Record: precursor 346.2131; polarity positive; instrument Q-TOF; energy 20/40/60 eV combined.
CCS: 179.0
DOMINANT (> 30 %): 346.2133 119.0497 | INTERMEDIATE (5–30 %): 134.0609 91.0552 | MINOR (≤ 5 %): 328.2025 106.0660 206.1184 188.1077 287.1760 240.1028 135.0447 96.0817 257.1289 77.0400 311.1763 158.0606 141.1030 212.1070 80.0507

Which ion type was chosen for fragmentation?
[M+H]+
If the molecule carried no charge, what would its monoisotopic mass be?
345.2052
Product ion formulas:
328.2025 C19H26N3O2+; 134.0609 C8H8NO+; 119.0497 C8H7O+; 106.0660 C7H8N+; 91.0552 C7H7+
Formula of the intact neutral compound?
C19H27N3O3
What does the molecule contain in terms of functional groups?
amide, alcohol, tertiary amine, benzene ring, piperidine, pyrrolidine
Report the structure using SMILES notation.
NC(=O)CC1(O)CCCN(C(=O)c2cccc(CN3CCCC3)c2)C1
Compound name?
2-(3-hydroxy-1-{3-[(pyrrolidin-1-yl)methyl]benzoyl}piperidin-3-yl)acetamide
